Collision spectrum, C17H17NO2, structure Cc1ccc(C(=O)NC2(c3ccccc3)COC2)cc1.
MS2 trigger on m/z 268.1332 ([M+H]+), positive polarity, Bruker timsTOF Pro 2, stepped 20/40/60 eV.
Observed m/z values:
strong (>30%): 91.0553 [C7H7+] 119.0502 [C8H7O+] 268.1343 [C17H18NO2+]
medium (5-30%): 77.0398 [C6H5+] 103.0553 [C8H7+] 105.0708 [C8H9+] 118.0662 [C8H8N+] 133.0657 [C9H9O+] 136.0765 [C8H10NO+]
weak (<5%): 79.0554 [C6H7+] 93.0708 [C7H9+] 115.0552 [C9H7+] 250.1235 [C17H16NO+]
CCS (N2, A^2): 163.2
